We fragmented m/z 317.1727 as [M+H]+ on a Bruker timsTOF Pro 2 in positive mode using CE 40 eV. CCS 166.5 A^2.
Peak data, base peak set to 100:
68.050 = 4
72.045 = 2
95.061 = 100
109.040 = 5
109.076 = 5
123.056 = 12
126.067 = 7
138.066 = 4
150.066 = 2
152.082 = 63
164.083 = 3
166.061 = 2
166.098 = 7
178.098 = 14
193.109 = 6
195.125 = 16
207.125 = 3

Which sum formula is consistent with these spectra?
C15H20N6O2
Putative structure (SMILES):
COc1ccnc(N2CCN(C(=O)Cn3cc(C)cn3)CC2)n1
So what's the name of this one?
1-[4-(4-methoxypyrimidin-2-yl)piperazin-1-yl]-2-(4-methyl-1H-pyrazol-1-yl)ethan-1-one
